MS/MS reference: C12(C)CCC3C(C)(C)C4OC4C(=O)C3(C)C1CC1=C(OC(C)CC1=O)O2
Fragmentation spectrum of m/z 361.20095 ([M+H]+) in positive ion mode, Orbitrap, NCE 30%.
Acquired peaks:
[
[123.04374, 219] (C7H7O2+)
[141.05431, 445] (C7H9O3+)
[159.11638, 90] (C12H15+)
[161.13223, 144] (C12H17+)
[173.13240, 175] (C13H17+)
[175.14795, 193] (C13H19+)
[185.13235, 405] (C14H17+)
[203.14285, 999] (C14H19O+)
[215.14307, 128] (C15H19O+)
[239.14304, 111] (C17H19O+)
[325.17984, 85] (C21H25O3+)
[361.20093, 207] (C21H29O5+)
]
